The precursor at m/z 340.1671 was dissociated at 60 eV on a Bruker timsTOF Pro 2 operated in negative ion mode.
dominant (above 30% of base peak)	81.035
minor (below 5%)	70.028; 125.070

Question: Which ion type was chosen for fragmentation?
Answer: [M-H]-
Question: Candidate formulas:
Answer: C19H23N3O3 (+1.3 ppm), C18H28ClNO3 (-4.1 ppm), C13H24N7O2P (+4.3 ppm), C14H23F4N3O2 (+5.1 ppm); 42 CHNOPSFCl formulas within 10 ppm
Question: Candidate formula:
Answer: C19H23N3O3
Question: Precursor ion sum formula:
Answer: C19H22N3O3-
Question: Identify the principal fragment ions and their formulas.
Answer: 81.035 C5H5O-
Question: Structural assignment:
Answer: Cc1ccc(NC(=O)N2CCC(NC(=O)c3ccc(C)o3)CC2)cc1
Question: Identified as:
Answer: 4-(5-methylfuran-2-amido)-N-(4-methylphenyl)piperidine-1-carboxamide
